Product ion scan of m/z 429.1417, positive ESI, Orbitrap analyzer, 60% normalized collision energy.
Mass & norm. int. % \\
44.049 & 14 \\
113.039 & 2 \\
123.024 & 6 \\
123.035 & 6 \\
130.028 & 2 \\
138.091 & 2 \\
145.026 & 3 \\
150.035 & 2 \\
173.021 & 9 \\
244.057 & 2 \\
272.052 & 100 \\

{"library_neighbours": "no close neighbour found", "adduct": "[M+H]+", "formula": "C23H19F3N2O3", "smiles": "N(CCOc1ccccc1)C(=O)c1ccccc1NC(=O)c1ccccc1C(F)(F)F"}
